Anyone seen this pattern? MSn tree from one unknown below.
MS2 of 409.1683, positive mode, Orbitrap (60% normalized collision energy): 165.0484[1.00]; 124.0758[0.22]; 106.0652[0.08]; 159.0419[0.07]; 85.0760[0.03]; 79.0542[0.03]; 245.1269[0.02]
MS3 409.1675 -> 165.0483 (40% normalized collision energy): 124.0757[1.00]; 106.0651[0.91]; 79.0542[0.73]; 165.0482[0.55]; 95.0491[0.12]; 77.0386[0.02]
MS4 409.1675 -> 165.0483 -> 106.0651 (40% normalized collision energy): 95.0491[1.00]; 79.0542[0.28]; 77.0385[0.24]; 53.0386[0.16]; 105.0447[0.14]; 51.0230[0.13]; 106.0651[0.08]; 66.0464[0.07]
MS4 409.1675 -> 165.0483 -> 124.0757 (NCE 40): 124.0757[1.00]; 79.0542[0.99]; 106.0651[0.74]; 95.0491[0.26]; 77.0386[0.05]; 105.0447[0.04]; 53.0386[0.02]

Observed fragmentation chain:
C20H24F3N4S+ -(C12H15F3N2)-> C8H9N2S+ -(CHNS)-> C7H8N+
ADDUCT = [M+H]+
FORMULA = C20H23F3N4S
SMILES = Cc1cc(C)nc(NC(=S)N2CCN(Cc3ccc(C(F)(F)F)cc3)CC2)c1
